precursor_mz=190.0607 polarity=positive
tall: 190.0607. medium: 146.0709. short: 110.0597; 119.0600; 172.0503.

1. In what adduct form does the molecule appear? [M+H]+
2. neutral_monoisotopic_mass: 189.0538
3. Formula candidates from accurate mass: C6H11ClF3N (+1.1 ppm), C9H7N3O2 (-2.1 ppm)
4. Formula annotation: C9H7N3O2
5. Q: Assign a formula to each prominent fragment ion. 172.0503 C9H6N3O+, 146.0709 C8H8N3+
6. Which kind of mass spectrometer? Orbitrap ID-X
7. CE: NCE 20%
